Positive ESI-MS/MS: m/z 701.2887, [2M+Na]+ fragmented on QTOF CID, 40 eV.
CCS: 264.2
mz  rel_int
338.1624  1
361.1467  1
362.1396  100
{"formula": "C18H18FN5O"}
